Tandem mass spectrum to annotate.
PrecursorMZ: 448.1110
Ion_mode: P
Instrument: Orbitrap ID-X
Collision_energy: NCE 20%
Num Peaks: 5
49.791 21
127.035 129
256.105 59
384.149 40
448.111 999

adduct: [M+H]+
formula: C19H18F5N3O2S
smiles: O=S(=O)(Cc1cc(F)ccc1F)N1CCC2CN(c3ccc(C(F)(F)F)cn3)CC21
